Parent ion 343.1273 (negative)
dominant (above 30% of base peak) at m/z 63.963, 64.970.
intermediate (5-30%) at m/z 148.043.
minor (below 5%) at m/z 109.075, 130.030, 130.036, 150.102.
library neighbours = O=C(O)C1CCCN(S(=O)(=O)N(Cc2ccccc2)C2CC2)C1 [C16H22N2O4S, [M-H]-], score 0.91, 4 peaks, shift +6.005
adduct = [M-H]-
neutral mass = 344.1341
candidate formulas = C14H24N4O2S2 (+1.5 ppm), C11H20ClF3N6O (+1.9 ppm), C19H18F2N2O2 (+2.7 ppm), C11H17FN8O4 (-3.2 ppm), C10H22ClFN6O4 (-8.5 ppm); 70 CHNOPSFCl formulas within 10 ppm
formula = C14H24N4O2S2
groups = sulfonamide, piperidine
smiles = CCc1nsc(N2CCCC(S(=O)(=O)NC3CCCC3)C2)n1
name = N-cyclopentyl-1-(3-ethyl-1,2,4-thiadiazol-5-yl)piperidine-3-sulfonamide
instrument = Bruker timsTOF Pro 2
collision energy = 60 eV
ccs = 186.3
